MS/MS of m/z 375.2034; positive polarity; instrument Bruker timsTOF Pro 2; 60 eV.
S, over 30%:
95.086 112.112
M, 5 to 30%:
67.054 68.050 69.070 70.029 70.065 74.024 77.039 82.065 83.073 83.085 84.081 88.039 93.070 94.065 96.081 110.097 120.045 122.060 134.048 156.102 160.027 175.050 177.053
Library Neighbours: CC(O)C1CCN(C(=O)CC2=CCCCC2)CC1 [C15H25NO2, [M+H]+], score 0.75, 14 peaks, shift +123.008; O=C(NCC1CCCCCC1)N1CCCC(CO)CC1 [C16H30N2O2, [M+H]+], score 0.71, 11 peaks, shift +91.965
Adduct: [M+H]+
Formula: C19H26N4O4
Smiles: COc1ccccc1-c1noc(C(C)NC(=O)N2CCC(C(C)O)CC2)n1
